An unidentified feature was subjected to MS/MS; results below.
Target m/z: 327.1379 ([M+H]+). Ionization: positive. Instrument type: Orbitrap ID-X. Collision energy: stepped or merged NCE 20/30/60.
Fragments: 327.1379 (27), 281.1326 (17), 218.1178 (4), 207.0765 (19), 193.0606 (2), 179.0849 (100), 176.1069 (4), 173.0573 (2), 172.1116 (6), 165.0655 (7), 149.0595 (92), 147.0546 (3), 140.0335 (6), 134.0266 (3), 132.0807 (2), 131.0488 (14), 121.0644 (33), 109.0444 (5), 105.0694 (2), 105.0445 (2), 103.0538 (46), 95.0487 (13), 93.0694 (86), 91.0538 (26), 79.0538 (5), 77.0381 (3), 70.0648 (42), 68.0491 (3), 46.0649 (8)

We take [M+H]+, so the intact neutral weighs 327.1379 - 1.0073 = 326.1306 Da.
Formula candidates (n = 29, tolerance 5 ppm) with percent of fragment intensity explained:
C23H18O2 -0.2 ppm, 79%
C13H16F2N6O2 +1.1 ppm, 95%
C15H22N2O4S +1.8 ppm, 99%
C16H18N6S -2.3 ppm, 77%
C20H19FO3 -3.7 ppm, 79%
We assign C15H22N2O4S, which fits the MS/MS peaks best (+1.8 ppm; RDBE = 6).
Product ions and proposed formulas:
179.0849 C6H15N2O2S+, loss of C9H8O2
149.0595 C9H9O2+, loss of C6H14N2O2S
121.0644 C8H9O+, loss of C7H14N2O3S
103.0538 C8H7+, loss of C7H16N2O4S
93.0694 C7H9+, loss of C8H14N2O4S
91.0538 C7H7+, loss of C8H16N2O4S; benzyl/tropylium
70.0648 C4H8N+, loss of C11H15NO4S; pyrrolinium (proline/pyrrolidine immonium)
Fragmentation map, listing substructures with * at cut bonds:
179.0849 *N1CCC(S(=O)(=O)NCC)C1
149.0595 *C(C(=O)O)c1ccccc1C
103.0538 *C(*)c1ccccc1C
93.0694 *c1ccccc1C
The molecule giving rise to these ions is CCNS(=O)(=O)C1CCN(C(C(=O)O)c2ccccc2C)C1 (C15H22N2O4S).
